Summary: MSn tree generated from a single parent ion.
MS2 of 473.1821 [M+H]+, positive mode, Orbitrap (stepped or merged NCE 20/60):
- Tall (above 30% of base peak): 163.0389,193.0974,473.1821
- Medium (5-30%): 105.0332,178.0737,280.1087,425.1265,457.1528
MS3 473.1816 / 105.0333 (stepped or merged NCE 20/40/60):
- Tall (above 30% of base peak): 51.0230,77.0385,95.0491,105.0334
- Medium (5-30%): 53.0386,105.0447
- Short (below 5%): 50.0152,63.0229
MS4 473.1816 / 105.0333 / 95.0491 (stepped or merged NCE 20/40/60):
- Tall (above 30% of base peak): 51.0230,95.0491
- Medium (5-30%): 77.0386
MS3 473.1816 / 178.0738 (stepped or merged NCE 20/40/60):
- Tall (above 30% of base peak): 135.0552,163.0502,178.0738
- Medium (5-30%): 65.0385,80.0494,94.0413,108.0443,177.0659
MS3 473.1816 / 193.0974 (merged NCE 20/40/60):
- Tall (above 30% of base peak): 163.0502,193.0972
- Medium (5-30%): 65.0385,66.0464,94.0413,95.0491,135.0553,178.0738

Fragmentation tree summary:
C26H25N4O5+, minus C19H20N4O4 gives C7H5O+
{"formula": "C26H24N4O5", "smiles": "CNc1nc(-c2cccc(NC(=O)c3ccc(C(=O)OC)cc3)c2)c2cc(OC)c(OC)cc2n1", "name": "Lotamilast"}
